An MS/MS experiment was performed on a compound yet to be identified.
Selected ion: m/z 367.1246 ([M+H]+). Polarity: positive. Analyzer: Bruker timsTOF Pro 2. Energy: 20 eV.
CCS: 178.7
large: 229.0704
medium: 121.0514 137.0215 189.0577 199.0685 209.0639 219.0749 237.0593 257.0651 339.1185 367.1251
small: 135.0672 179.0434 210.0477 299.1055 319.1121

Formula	C14H13F3N8O
Smiles	FC(F)(F)C1(c2nc(C3CC3)no2)CCN(c2nccn3nnnc23)C1
